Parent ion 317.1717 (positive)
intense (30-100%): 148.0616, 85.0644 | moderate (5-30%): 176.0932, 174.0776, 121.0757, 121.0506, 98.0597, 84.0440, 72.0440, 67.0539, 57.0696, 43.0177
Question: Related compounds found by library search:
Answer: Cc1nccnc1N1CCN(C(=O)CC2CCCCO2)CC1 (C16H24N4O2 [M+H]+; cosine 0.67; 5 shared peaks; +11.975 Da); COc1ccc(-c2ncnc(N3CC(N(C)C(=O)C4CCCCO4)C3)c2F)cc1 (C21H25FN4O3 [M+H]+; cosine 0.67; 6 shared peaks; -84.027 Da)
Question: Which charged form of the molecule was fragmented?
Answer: [M+H]+
Question: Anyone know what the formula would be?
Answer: C15H20N6O2
Question: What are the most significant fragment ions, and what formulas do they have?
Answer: 174.0776 C8H8N5+; 148.0616 C6H6N5+; 121.0757 C7H9N2+; 121.0506 C5H5N4+; 85.0644 C5H9O+; 72.0440 C3H6NO+; 67.0539 C5H7+; 57.0696 C4H9+
Question: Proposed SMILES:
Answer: CN(C(=O)C1CCCCO1)C1CN(c2ccc3nncn3n2)C1
Question: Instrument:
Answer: Orbitrap ID-X
Question: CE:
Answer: NCE 60
